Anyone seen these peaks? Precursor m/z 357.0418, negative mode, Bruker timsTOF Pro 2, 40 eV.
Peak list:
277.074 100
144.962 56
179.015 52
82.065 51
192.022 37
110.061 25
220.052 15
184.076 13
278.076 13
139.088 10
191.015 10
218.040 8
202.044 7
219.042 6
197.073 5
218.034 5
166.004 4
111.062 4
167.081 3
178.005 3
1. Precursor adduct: [M-H]-
2. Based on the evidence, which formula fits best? C15H16Cl2N2O4
3. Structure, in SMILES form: CNC(=O)C1CCC(C(=O)O)N(C(=O)c2cc(Cl)ccc2Cl)C1
